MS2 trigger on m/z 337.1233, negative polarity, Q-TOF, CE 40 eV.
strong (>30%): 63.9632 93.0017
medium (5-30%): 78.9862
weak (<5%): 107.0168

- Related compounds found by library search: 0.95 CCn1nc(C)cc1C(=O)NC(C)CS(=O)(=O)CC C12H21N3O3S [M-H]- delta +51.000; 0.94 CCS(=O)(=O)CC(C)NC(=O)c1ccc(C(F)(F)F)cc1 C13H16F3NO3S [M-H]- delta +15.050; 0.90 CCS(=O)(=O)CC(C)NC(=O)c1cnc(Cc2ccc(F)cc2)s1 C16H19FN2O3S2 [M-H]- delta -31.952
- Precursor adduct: [M-H]-
- Molecular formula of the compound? C16H22N2O4S
- Please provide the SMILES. CCS(=O)(=O)CCNC(=O)c1ccc(N2CCCCC2=O)cc1
